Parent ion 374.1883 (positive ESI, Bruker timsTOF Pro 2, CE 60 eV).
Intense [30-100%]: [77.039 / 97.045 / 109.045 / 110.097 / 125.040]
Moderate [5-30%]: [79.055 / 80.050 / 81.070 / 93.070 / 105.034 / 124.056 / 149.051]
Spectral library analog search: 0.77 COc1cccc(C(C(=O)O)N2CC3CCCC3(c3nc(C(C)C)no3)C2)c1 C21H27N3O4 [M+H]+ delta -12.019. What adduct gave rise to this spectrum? [M+H]+. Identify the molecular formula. C20H24FN3O3. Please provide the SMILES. CC(C)c1noc(C23CCCC2CN(C(C(=O)O)c2ccccc2F)C3)n1.
